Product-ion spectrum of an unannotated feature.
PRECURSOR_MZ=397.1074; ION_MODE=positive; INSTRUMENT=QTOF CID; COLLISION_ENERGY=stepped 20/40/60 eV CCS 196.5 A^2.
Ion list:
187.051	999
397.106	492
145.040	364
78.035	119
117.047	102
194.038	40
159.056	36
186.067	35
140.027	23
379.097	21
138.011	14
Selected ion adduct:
[M+H]+
Anyone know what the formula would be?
C20H17ClN4O3
Candidate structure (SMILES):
Cc1onc(-c2ccccn2)c1C(=O)NC1CCN(c2ccc(Cl)cc2)C1=O
